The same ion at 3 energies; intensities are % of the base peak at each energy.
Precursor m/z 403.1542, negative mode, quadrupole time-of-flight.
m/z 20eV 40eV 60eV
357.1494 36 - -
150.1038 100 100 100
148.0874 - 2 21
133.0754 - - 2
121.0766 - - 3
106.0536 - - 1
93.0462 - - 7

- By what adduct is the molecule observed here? [M+HCOO]-
- Which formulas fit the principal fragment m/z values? 357.1494 C19H22ClN4O-, 150.1038 C8H12N3-, 148.0874 C8H10N3-
- Predicted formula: C19H23ClN4O
- Molecular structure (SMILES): O=C(NC1CC(c2ccc(Cl)cc2)C1)N1CCC(c2ccn[nH]2)CC1
- Record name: 4-(1H-pyrazol-5-yl)-N-[(1r,3r)-3-(4-chlorophenyl)cyclobutyl]piperidine-1-carboxamide
